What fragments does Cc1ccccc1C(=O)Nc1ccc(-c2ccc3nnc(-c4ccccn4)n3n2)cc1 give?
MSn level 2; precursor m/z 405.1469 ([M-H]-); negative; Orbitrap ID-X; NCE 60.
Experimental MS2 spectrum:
235.0865 : 1000, 196.0619 : 950 C10H6N5-, 41.9980 : 301 CNO-, 117.0451 : 260, 287.1041 : 214 C16H11N6-, 169.0510 : 176, 143.0243 : 108, 217.0760 : 102
